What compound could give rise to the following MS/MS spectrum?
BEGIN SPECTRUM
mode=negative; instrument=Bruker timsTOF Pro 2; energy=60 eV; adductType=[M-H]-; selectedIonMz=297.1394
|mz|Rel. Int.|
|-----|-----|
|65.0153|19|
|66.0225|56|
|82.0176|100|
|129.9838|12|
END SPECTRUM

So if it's [M-H]-, the molecule itself is 297.1394 + 1.0073 = 298.1467 Da.
Accurate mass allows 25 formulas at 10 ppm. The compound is C13H22N4O2S (+1.1 ppm, 5 rings plus double bonds).
Reading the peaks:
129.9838 C3H2N2O2S-, loss of C10H19N2
66.0225 C3H2N2-, loss of C10H19N2O2S
65.0153 C3HN2-, loss of C10H20N2O2S
Explained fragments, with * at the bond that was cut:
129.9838 *S(=O)(=O)c1ncc[nH]1
66.0225 *c1ncc[nH]1
65.0153 *c1ncc[nH]1
Structure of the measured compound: 2-({3-ethyl-octahydro-1H-pyrido[1,2-a]pyrazin-2-yl}sulfonyl)-1H-imidazole, C13H22N4O2S, CCC1CN2CCCCC2CN1S(=O)(=O)c1ncc[nH]1.
